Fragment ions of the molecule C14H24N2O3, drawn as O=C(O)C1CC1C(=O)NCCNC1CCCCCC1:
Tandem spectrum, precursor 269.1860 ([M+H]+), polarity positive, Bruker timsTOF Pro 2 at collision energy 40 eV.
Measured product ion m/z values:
BIG PEAKS [over 30%]: 110.0605 156.0659
MID-SIZE PEAKS [5 to 30%]: 71.0134 85.0292 95.0133 112.0399 112.0763 113.0237 138.0553
SMALL PEAKS [up to 5%]: 82.0659 94.0293 97.1017 114.0554
